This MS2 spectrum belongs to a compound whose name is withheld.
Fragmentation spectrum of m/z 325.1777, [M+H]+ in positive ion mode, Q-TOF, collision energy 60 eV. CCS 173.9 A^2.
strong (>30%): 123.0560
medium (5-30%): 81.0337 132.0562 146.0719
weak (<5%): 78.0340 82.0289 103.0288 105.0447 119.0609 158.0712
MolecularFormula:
C17H20N6O
Annotated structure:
Cc1cc(C(=O)N2CCCN(c3ncccc3C#N)CC2)n(C)n1
Library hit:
2-[4-(1,3-dimethyl-1H-pyrazole-5-carbonyl)-1,4-diazepan-1-yl]pyridine-3-carbonitrile
